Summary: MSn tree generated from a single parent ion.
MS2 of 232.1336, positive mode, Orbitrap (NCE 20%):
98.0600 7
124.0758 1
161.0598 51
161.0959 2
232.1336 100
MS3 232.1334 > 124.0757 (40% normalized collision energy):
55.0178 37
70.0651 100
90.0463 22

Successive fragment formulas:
C14H18NO2+ -(C7H8O)-> C7H10NO+
1. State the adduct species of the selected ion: [M+H]+
2. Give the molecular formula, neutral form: C14H17NO2
3. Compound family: Cinnamic acids and derivatives
4. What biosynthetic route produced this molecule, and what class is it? Alkaloids; Lysine alkaloids; Piperidine alkaloids
5. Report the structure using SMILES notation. COc1ccc(C=CC(=O)N2CCCC2)cc1
6. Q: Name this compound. Piperlotine A
